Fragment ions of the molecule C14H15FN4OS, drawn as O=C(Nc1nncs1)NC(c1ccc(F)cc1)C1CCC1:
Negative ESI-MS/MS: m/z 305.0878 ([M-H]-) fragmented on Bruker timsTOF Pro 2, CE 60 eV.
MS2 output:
**big peaks** 99.997,72.987,66.010
**mid-size peaks** 95.028,67.018
Ion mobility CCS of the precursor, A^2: 175.1
